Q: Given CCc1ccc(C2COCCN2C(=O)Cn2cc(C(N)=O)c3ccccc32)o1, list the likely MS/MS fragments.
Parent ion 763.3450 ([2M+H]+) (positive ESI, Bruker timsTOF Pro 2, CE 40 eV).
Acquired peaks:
286.1190/100 <C15H16N3O3+>
382.1769/53 <C21H24N3O4+>
244.1087/52 <C13H14N3O2+>
243.1130/40 <C14H15N2O2+>
365.1498/28 <C21H21N2O4+>
121.0652/26 <C8H9O+>
227.0815/18 <C13H11N2O2+>
201.1029/14 <C12H13N2O+>
173.0722/8 <C10H9N2O+>
272.1022/8 <C14H14N3O3+>
262.1183/6 <C13H16N3O3+>
229.0957/6 <C13H13N2O2+>
